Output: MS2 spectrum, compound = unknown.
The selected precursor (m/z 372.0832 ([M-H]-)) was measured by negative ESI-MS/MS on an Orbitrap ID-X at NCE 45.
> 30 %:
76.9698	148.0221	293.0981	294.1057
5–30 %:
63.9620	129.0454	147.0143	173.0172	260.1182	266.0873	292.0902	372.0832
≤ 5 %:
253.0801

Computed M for [M-H]-: 372.0832 + 1.0073 = 373.0905
5 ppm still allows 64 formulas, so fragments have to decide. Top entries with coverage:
C16H21FNO4PS -2.2 ppm, 87%
C17H21ClFNO3S -2.7 ppm, 92%
C18H19N3O2S2 -3.7 ppm, 100%
C18H19N3O2S2 is favoured by the fragmentation data (-3.7 ppm; RDBE 11).
Consistent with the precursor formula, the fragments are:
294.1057 C17H16N3S-, loss of CH2O2S
293.0981 C17H15N3S-, loss of CH3O2S
292.0902 C17H14N3S-, loss of CH4O2S
266.0873 C16H14N2S-, loss of C2H4NO2S
253.0801 C15H13N2S-, loss of C3H5NO2S
173.0172 C9H5N2S-, loss of C9H13NO2S
76.9698 CHO2S-, loss of C17H17N3S
63.9620 O2S-, loss of C18H18N3S
All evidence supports C18H19N3O2S2 with the connectivity c1cnc(CCC)cc1-c1nc(-c2ccc(NS(C)(=O)=O)cc2)cs1.
